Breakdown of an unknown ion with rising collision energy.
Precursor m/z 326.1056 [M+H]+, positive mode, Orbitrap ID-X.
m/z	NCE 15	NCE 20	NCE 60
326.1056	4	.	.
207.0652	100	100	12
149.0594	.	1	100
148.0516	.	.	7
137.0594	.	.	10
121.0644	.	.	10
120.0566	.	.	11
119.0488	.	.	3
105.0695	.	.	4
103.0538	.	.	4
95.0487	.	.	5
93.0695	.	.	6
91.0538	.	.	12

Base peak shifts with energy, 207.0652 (C11H11O4+) first, then 149.0594 (C9H9O2+) at the top of the ramp.
Fragmentation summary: 207.0652 C11H11O4+; 149.0594 C9H9O2+; 120.0566 C8H8O+; 91.0538 C7H7+. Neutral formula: C15H19NO5S. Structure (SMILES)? Cc1cc(C(=O)N2CC[S+]([O-])CC2)cc(C)c1OCC(=O)O.
